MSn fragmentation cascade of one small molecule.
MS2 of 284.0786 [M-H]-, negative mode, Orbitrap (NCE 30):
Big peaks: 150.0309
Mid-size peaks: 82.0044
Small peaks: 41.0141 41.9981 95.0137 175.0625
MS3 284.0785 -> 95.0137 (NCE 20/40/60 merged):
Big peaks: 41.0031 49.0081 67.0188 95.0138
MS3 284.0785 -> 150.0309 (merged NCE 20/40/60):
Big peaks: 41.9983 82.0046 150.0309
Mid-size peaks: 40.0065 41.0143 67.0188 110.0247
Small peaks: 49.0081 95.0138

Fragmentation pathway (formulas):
C13H10N5O3- -(C7H6N2O)-> C6H4N3O2-
1. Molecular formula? C13H11N5O3
2. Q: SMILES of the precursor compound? O=C(NCc1ccccn1)Nc1nnc(-c2ccco2)o1
